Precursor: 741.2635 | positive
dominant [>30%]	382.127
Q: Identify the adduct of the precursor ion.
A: [2M+Na]+
Q: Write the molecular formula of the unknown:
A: C19H21NO6
Q: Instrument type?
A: Bruker timsTOF Pro 2
Q: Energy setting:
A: 60 eV
Q: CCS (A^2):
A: 244.7
